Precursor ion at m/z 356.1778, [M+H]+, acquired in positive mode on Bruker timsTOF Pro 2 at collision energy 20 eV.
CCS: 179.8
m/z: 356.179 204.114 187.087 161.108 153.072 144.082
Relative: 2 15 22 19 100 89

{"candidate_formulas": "C12H24ClF2N7O (+1.8 ppm), C20H22FN3O2 (+2.6 ppm), C17H26FN3O2S (-6.9 ppm); 46 CHNOPSFCl formulas within 10 ppm", "formula": "C20H22FN3O2", "fragments": "204.114 C11H14N3O+; 187.087 C11H11N2O+; 153.072 C9H10FO+", "smiles": "COc1ccc(C(C)NC(=O)NCCc2c[nH]c3ccccc23)cc1F", "name": "1-[1-(3-fluoro-4-methoxyphenyl)ethyl]-3-[2-(1H-indol-3-yl)ethyl]urea"}
